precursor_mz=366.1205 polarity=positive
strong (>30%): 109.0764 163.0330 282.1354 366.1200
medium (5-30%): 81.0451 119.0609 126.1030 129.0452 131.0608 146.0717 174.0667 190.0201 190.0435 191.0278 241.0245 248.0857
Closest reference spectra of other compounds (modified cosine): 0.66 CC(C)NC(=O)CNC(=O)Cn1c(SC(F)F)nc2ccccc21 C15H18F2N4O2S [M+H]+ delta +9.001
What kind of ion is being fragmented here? [M+H]+
Candidate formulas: C16H17F2N5OS (+2.8 ppm), C11H26ClFN3O3PS (+7.4 ppm), C11H20N5O7P (+8.7 ppm); 99 CHNOPSFCl formulas within 10 ppm
Molecular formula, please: C16H17F2N5OS
Which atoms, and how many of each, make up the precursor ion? C16H18F2N5OS+
Fragment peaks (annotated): 282.1354 C15H16N5O+; 241.0245 C10H7F2N2OS+; 191.0278 C9H7N2OS+; 163.0330 C8H7N2S+; 131.0608 C8H7N2+; 119.0609 C7H7N2+; 109.0764 C6H9N2+; 81.0451 C4H5N2+
Structure, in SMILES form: CC(Cn1cccn1)NC(=O)Cn1c(SC(F)F)nc2ccccc21
Which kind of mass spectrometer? Bruker timsTOF Pro 2
Which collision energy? 20/40/60 eV combined
Collision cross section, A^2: 181.5
